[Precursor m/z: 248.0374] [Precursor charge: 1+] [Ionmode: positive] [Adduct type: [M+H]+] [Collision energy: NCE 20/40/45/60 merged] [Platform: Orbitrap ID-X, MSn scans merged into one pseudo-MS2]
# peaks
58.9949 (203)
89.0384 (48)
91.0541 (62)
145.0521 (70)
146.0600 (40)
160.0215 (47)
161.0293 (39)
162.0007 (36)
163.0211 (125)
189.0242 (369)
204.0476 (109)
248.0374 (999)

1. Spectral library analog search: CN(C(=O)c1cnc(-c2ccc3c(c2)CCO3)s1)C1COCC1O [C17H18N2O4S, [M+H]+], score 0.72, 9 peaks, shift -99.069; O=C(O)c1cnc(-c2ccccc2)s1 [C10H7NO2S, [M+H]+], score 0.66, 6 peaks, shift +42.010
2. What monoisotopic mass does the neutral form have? 247.0303
3. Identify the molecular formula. C12H9NO3S
4. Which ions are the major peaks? 204.0476 C11H10NOS+; 189.0242 C10H7NOS+; 160.0215 C9H6NS+; 91.0541 C7H7+; 89.0384 C7H5+
5. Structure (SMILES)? O=C(O)c1cnc(-c2ccc3c(c2)CCO3)s1
6. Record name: 2-(2,3-dihydro-1-benzofuran-5-yl)-1,3-thiazole-5-carboxylic acid
